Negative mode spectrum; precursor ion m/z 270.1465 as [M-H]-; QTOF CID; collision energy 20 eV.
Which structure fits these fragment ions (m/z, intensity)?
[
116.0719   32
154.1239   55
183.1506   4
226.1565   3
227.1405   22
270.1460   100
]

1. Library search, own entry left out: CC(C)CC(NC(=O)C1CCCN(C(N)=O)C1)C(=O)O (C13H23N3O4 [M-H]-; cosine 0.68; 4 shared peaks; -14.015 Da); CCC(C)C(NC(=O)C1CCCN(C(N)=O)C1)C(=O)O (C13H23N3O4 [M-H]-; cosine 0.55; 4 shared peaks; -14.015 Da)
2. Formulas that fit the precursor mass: C12H21N3O4 (+2.1 ppm), C13H17N7 (-2.8 ppm), C10H18FN7O (-7.0 ppm); 12 CHNOPSFCl formulas within 10 ppm
3. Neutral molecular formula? C12H21N3O4
4. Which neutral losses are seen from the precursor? CHNO (isocyanic acid) to 227.1405, CO2 (carbon dioxide) to 226.1565
5. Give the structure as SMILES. O=C(C1CCCN(C(N)=O)C1)N(CC(=O)O)C(C)C
